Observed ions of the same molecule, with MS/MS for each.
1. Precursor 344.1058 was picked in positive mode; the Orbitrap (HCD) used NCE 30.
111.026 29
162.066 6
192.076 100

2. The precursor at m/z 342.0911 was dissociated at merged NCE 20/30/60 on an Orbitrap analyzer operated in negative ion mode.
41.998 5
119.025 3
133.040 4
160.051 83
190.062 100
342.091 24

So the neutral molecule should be 343.0985 from 344.1058 as [M+H]+; 343.0984 from 342.0911 as [M-H]-.
Formula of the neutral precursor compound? C17H17N3O3S. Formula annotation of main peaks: from the [M+H]+ precursor, 192.076 C9H10N3O2+; 162.066 C8H8N3O+; 111.026 C6H7S+. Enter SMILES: Cc1ccc(CCc2nc(-c3cc4c([nH]c3=O)CCOC4)no2)s1.
